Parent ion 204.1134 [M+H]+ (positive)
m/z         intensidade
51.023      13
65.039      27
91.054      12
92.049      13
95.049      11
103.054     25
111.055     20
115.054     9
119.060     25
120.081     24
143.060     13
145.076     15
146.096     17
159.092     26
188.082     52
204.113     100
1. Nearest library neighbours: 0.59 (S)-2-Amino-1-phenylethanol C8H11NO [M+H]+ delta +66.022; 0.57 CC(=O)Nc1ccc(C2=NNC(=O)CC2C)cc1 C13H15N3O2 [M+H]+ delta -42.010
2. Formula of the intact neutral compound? C11H13N3O
3. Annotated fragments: 188.082 C10H10N3O+, 159.092 C10H11N2+, 119.060 C7H7N2+
4. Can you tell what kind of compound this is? Benzenoids > Benzene and substituted derivatives > Aniline and substituted anilines
5. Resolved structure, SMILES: CC1CC(=O)NN=C1c1ccc(N)cc1
6. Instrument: Orbitrap ID-X, MSn scans merged into one pseudo-MS2
7. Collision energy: NCE 20/40/45/60 merged
